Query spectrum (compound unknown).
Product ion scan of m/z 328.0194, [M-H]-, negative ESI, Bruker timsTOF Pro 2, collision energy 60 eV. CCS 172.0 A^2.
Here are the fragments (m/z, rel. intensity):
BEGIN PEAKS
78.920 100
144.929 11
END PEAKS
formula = C13H16BrNO4
name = 2-[1-(3-bromofuran-2-carbonyl)azepan-4-yl]acetic acid
smiles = O=C(O)CC1CCCN(C(=O)c2occc2Br)CC1
